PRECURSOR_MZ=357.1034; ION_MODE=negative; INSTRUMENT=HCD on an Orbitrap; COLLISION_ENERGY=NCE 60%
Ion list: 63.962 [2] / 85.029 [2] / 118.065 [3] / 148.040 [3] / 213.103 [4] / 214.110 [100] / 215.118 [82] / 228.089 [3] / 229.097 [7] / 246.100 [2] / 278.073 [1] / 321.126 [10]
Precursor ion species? [M+Cl]-
Which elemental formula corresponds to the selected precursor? C16H22ClN2O3S-
Product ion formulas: 321.126 C16H21N2O3S-, 215.118 C13H15N2O-, 214.110 C13H14N2O-, 213.103 C13H13N2O-
Which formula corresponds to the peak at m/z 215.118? C13H15N2O-
Q: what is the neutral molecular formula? C16H22N2O3S
RDBE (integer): 7
SMILES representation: CC(C)S(=O)(=O)Nc1ccc2c(c1)CN(C(=O)C1CC1)CC2
